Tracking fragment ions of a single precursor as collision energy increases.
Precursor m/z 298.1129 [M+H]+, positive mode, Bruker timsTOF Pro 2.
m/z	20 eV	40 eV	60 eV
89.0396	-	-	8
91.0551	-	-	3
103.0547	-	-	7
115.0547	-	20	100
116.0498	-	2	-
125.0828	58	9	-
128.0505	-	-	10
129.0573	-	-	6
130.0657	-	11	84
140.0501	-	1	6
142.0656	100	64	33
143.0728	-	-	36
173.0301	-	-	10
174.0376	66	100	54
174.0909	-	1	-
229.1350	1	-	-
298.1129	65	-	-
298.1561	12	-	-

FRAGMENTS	174.0376 C10H8NS+, 143.0728 C10H9N+, 142.0656 C10H8N+, 130.0657 C9H8N+, 128.0505 C9H6N+, 125.0828 C5H9N4+
FORMULA	C15H15N5S
SMILES	Nc1nnc(SCc2cnc3ccccc3c2)n1C1CC1
